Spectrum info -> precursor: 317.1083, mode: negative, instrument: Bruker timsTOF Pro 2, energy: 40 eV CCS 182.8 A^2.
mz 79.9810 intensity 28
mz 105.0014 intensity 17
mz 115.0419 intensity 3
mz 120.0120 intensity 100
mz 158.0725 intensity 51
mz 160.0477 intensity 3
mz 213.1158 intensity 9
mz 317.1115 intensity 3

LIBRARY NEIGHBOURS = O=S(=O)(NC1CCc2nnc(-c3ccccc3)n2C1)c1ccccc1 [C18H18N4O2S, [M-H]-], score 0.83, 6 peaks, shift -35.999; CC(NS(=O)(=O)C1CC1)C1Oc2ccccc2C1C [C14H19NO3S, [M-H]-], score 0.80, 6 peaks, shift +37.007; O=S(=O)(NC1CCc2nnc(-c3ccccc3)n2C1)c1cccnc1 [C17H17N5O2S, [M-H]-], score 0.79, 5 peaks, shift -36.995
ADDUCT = [M-H]-
FORMULA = C15H18N4O2S
FRAGMENTS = 213.1158 C12H13N4-; 158.0725 C9H8N3-; 120.0120 C3H6NO2S-; 105.0014 C3H5O2S-; 79.9810 H2NO2S-
SMILES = O=S(=O)(NC1CCc2nnc(-c3ccccc3)n2C1)C1CC1
